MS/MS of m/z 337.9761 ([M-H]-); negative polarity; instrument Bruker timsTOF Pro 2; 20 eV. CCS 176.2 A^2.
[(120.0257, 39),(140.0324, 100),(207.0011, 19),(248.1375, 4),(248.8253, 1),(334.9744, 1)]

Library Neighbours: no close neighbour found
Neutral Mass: 338.9830
Formula: C10H9BrF3N3O2
Smiles: O=C(Nc1ccncc1Br)N1CC(O)(C(F)(F)F)C1
